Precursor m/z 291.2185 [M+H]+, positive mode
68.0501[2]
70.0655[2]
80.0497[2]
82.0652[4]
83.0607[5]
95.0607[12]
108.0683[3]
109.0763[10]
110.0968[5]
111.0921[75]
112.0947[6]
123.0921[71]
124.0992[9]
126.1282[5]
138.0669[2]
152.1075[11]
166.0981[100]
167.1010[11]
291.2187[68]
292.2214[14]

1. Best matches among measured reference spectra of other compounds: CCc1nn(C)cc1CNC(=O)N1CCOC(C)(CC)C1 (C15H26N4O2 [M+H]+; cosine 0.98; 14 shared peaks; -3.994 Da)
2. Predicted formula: C16H26N4O
3. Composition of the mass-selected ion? C16H27N4O+
4. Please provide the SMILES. CCc1nn(C)cc1CNC(=O)N1CCCC(C2CC2)C1
5. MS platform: Bruker timsTOF Pro 2
6. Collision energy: 20/40/60 eV combined
7. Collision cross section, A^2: 179.9
